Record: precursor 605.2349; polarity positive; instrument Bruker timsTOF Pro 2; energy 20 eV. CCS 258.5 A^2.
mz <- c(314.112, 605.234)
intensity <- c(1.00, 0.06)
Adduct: [2M+Na]+
Neutral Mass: 291.1219
Formula: C14H17N3O4
